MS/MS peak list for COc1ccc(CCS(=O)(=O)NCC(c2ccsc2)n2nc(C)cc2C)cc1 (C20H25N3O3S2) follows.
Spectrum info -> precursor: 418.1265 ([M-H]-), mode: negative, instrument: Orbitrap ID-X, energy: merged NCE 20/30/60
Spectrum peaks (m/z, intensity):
61.9700 : 3 NOS- | 63.9620 : 3 O2S- | 64.9697 : 3 HO2S- | 79.9805 : 2 H2NO2S- | 82.9955 : 18 C4H3S- | 95.0608 : 41 C5H7N2- | 111.0557 : 3 | 157.0763 : 6 | 191.0640 : 100 C10H11N2S- | 203.0640 : 7 C11H11N2S- | 220.0905 : 5 C11H14N3S- | 235.0540 : 3 | 284.0523 : 71 C11H14N3O2S2- | 418.1256 : 3 C20H24N3O3S2-.
